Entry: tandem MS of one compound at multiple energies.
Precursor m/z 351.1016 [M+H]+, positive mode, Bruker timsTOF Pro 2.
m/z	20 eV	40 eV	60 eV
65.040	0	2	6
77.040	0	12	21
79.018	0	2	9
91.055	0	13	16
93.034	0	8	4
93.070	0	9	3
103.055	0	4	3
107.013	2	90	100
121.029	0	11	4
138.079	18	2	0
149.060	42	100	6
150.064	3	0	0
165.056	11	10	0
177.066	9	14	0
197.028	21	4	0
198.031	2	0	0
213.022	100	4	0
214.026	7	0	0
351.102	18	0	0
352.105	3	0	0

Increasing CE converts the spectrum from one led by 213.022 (C9H9O4S+) to one led by 107.013 (C6H3O2+).
Exercise: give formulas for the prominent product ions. 213.022 C9H9O4S+; 197.028 C9H9O3S+; 149.060 C9H9O2+; 138.079 C7H10N2O+; 121.029 C7H5O2+; 107.013 C6H3O2+; 91.055 C7H7+; 77.040 C6H5+. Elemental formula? C16H18N2O5S. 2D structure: Cc1noc(C2CC2)c1NS(=O)(=O)c1ccc2c(c1)OCCCO2.
